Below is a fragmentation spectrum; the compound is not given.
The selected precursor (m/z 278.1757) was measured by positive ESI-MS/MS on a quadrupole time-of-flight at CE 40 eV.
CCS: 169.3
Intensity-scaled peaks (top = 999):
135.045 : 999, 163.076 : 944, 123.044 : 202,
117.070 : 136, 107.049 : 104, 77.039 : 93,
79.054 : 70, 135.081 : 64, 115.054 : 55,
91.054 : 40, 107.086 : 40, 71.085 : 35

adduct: [M+H]+
neutral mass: 277.1678
precursor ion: C16H24NO3+
fragments: 163.076 C10H11O2+; 135.045 C8H7O2+; 123.044 C7H7O2+
diagnostic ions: 107.049 = hydroxybenzyl, 91.054 = benzyl/tropylium, 77.039 = phenyl
formula: C16H23NO3
rdbe: 6
groups: amide; benzene ring
smiles: CCC(C)(C)C(=O)NCc1ccc2c(c1)OCCCO2
